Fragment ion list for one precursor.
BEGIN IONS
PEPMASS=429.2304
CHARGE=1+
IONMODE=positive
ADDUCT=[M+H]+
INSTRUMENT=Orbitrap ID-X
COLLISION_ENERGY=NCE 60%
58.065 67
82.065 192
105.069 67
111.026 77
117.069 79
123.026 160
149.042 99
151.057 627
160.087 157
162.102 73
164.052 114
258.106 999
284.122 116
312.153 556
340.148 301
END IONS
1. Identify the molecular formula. C23H32N4O2S
2. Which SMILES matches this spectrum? COCCCNC(=O)C1CCN(c2ccc(Sc3ccc(C(C)C)cc3)nn2)CC1
3. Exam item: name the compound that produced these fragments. N-(3-METHOXYPROPYL)-1-(6-{[4-(PROPAN-2-YL)PHENYL]SULFANYL}PYRIDAZIN-3-YL)PIPERIDINE-4-CARBOXAMIDE
